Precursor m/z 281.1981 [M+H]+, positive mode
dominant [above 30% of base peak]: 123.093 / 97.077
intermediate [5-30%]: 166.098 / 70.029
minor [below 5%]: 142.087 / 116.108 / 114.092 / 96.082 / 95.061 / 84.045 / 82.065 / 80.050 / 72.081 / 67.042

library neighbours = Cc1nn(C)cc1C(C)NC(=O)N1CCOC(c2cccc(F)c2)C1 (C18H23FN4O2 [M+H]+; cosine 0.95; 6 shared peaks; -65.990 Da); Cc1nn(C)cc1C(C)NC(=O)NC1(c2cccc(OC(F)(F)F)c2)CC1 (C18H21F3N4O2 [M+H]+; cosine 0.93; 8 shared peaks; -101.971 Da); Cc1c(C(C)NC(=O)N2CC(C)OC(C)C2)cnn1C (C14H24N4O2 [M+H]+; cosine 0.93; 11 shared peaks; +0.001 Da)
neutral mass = 280.1899
formula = C14H24N4O2
groups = urea; pyrazole
smiles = Cc1c(C(C)NC(=O)N2CCCOC(C)C2)cnn1C
name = N-[1-(1,5-dimethyl-1H-pyrazol-4-yl)ethyl]-2-methyl-1,4-oxazepane-4-carboxamide
instrument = Bruker timsTOF Pro 2
collision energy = 40 eV
ccs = 170.9
